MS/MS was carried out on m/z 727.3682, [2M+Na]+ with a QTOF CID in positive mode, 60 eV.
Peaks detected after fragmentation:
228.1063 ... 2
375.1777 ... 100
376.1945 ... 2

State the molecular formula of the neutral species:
C20H24N4O2
